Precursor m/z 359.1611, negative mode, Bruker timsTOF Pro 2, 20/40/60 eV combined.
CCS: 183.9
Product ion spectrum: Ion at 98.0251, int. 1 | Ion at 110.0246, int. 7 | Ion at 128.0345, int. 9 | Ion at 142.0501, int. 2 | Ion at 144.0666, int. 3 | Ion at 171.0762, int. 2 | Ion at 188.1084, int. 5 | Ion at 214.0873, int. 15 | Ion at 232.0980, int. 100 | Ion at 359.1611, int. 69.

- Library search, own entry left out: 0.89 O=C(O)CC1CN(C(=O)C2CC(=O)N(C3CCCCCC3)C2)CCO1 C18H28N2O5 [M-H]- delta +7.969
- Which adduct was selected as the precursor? [M-H]-
- Possible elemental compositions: C19H24N2O5 (-0.4 ppm), C13H25N6O4P (+2.5 ppm), C19H27ClF2O2 (+4.5 ppm); 72 CHNOPSFCl formulas within 10 ppm
- Deduce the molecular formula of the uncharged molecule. C19H24N2O5
- Candidate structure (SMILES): O=C(O)CC1CN(C(=O)C2CC(=O)N(CCc3ccccc3)C2)CCO1
